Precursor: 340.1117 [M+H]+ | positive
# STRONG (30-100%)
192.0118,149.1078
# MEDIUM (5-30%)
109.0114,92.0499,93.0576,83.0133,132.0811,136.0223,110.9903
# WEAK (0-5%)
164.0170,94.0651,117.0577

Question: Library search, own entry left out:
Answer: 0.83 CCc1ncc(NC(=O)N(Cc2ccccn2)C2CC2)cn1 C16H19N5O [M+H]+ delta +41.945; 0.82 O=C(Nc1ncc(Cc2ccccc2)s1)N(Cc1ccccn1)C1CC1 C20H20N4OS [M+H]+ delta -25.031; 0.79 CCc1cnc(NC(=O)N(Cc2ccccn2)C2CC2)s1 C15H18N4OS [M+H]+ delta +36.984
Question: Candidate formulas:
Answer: C9H19FN7O2PS (+0.5 ppm), C18H17N3O2S (+0.8 ppm), C16H16F3N3S (+8.0 ppm), C14H18F4NO2P (+9.7 ppm); 73 CHNOPSFCl formulas within 10 ppm
Question: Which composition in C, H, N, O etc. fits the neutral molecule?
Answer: C18H17N3O2S
Question: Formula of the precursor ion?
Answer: C18H18N3O2S+
Question: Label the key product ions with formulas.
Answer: 192.0118 C9H6NO2S+, 149.1078 C9H13N2+, 92.0499 C6H6N+
Question: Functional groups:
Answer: amide, pyridine, thiophene
Question: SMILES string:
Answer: O=C(Cc1coc(-c2cccs2)n1)N(Cc1ccccn1)C1CC1
Question: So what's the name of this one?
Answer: N-cyclopropyl-N-[(pyridin-2-yl)methyl]-2-[2-(thiophen-2-yl)-1,3-oxazol-4-yl]acetamide
Question: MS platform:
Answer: Bruker timsTOF Pro 2
Question: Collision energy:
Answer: 40 eV
Question: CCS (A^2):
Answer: 172.2
